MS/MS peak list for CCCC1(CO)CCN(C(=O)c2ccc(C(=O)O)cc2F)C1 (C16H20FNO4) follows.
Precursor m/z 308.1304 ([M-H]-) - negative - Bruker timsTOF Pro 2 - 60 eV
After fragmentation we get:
> 30 %: 95.0299 [C6H4F-], 75.0242 [C6H3-]
5–30 %: 200.0695, 156.0575, 144.0453 [C9H6NO-], 120.0437 [C7H6NO-], 89.0254, 80.0507 [C5H6N-]
CCS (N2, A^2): 181.8
